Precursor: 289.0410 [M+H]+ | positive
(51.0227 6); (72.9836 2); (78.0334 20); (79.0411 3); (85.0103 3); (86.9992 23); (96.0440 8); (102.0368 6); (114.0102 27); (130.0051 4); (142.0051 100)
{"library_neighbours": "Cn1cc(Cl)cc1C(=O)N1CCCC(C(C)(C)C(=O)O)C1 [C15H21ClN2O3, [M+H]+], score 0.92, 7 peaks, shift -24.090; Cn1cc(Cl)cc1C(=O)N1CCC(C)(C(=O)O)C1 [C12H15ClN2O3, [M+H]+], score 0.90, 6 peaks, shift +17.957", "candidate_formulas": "C11H13ClN2O3S (+0.6 ppm), C10H15Cl2FO4 (+2.0 ppm), C9H9FN4O4S (+3.0 ppm), C14H6F2N2O3 (-3.2 ppm); 30 CHNOPSFCl formulas within 5 ppm", "formula": "C11H13ClN2O3S", "fragments": "142.0051 C6H5ClNO+; 114.0102 C5H5ClN+; 96.0440 C5H6NO+; 78.0334 C5H4N+; 51.0227 C4H3+", "groups": "carboxylic acid; amide; thioether; aryl chloride", "smiles": "C1SCCC1(NC(=O)c1cc(Cl)cn1C)C(=O)O", "instrument": "Orbitrap ID-X", "collision_energy": "60% (normalized)"}
